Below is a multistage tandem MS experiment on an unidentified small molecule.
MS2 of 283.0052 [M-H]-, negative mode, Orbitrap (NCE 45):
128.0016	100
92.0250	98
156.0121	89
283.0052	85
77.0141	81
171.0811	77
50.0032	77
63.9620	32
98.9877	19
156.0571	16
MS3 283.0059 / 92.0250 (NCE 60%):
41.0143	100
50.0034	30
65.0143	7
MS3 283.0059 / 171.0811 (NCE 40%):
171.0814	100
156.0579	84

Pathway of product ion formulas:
C10H8ClN4O2S-, minus C6H6ClNO2S gives C4H2N3-
Chemical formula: C10H9ClN4O2S. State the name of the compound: Sulfachloropyridazine. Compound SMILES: Nc1ccc(S(=O)(=O)Nc2ccc(Cl)nn2)cc1.
